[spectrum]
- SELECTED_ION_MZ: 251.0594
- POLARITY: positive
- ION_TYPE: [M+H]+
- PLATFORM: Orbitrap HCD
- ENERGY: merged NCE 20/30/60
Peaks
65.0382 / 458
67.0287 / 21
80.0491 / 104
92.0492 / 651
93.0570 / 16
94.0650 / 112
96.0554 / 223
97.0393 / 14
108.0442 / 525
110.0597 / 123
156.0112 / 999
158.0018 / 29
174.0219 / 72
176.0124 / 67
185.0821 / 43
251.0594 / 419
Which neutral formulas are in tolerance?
C9H12ClFN2O3 (+0.3 ppm), C10H10N4O2S (-1.3 ppm), C11H16Cl2O2 (-2.4 ppm), C18H6N2 (-3.9 ppm); 16 CHNOPSFCl formulas within 5 ppm
Top-ranked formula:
C10H10N4O2S
Which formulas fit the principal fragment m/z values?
156.0112 C6H6NO2S+; 96.0554 C4H6N3+; 92.0492 C6H6N+
Predicted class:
Benzene and substituted derivatives / Benzenesulfonamides
Which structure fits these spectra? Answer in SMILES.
Nc1ccc(S(=O)(=O)Nc2ncccn2)cc1
Proper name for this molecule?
sulfadiazine
